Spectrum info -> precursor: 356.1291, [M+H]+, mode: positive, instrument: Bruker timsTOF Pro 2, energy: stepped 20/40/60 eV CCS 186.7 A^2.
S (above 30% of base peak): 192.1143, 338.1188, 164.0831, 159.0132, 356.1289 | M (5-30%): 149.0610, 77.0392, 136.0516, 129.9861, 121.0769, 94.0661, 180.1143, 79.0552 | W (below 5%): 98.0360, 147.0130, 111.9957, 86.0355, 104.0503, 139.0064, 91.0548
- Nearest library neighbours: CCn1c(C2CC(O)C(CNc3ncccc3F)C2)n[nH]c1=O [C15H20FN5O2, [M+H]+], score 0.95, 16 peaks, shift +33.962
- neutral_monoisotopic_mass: 355.1211
- Give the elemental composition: C15H19ClFN5O2
- IHD? 8
- Groups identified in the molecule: alcohol; pyridine; aryl fluoride; aryl chloride
- Structure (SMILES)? CCn1c(C2CC(O)C(CNc3ncc(Cl)cc3F)C2)n[nH]c1=O
